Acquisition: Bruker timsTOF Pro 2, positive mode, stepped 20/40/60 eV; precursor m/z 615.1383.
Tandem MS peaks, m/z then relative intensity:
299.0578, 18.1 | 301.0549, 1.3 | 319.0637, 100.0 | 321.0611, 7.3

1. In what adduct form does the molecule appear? [2M+Na]+
2. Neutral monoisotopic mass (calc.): 296.0743
3. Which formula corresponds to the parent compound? C12H13FN4O2S
4. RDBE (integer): 8
